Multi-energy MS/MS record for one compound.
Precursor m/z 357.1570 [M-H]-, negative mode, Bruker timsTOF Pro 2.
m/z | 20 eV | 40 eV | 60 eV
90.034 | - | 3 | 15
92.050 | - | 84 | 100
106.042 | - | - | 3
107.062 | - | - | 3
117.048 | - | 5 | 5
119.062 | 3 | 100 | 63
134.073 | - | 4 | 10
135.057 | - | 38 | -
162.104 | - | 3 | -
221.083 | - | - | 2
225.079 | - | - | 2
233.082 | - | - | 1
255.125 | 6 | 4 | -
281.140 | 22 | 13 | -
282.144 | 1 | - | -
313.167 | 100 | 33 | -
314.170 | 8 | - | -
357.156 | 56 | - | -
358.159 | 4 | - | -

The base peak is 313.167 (C17H21N4O2-) when the collision energy is low and 92.050 (C6H6N-) when it is high.
FRAGMENTS: 313.167 C17H21N4O2-, 281.140 C16H17N4O-, 135.057 C7H7N2O-, 119.062 C7H7N2-, 92.050 C6H6N-, 90.034 C6H4N-
FORMULA: C18H22N4O4
SMILES: c1cc(C(=O)NC2CCCc3cn(CCOC)nc32)nc(C)c1C(=O)O
